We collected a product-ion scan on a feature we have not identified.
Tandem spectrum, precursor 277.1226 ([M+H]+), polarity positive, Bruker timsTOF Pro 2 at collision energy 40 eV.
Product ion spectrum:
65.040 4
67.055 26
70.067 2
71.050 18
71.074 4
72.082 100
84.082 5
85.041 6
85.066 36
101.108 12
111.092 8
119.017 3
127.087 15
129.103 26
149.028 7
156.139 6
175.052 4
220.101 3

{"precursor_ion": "C11H21N2O4S+", "formula": "C11H20N2O4S", "smiles": "CC1(C)CNC(=O)C1NS(=O)(=O)CC1CCCO1"}
